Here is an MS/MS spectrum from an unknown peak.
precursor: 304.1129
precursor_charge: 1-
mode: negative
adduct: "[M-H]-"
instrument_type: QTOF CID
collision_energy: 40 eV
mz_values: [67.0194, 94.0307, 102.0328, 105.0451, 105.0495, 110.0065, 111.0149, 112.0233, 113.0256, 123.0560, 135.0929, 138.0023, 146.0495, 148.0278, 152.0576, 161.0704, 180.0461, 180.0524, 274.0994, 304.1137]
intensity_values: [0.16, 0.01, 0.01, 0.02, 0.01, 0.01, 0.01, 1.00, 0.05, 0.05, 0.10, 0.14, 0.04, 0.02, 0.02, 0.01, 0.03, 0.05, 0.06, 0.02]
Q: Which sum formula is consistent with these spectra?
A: C15H19N3O2S
Q: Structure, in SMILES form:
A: Cc1cscc1NC(=O)C1CCOC1c1cnn(C)c1C
